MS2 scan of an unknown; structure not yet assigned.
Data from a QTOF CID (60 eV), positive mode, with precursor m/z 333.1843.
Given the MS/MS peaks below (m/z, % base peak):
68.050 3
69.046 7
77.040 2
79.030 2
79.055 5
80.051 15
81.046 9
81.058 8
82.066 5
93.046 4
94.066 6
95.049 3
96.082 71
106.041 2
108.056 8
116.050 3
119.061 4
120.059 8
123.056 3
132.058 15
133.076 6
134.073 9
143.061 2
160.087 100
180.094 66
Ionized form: [M+H]+
Formula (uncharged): C16H21FN6O
Structure, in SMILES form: CN(CC1CC(F)CN1c1cccnn1)C(=O)CCn1cccn1
